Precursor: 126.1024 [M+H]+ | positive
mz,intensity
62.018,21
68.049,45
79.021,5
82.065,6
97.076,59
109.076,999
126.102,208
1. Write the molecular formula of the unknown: C6H11N3
2. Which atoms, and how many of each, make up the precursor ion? C6H12N3+
3. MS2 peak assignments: 109.076 C6H9N2+, 97.076 C5H9N2+
4. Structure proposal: Cn1cnc(CCN)c1
5. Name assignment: 1-Methylhistamine
6. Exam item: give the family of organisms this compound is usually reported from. Hominidae
7. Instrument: Orbitrap ID-X
8. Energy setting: NCE 20%
